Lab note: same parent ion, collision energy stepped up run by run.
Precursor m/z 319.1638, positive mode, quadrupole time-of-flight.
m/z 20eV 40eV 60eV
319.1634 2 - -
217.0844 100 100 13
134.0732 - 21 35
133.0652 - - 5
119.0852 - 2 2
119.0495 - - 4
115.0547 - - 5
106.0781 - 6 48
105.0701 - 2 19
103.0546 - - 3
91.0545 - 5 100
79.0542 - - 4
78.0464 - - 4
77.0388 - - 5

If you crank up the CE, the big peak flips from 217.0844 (C11H12F3O+) to 91.0545 (C7H7+).
ADDUCT	[M+H]+
FRAGMENTS	217.0844 C11H12F3O+; 106.0781 C8H10+; 105.0701 C8H9+; 91.0545 C7H7+
FORMULA	C15H21F3N2O2
SMILES	Cc1cc(CN(C)C(C)C(N)=O)cc(C)c1OCC(F)(F)F
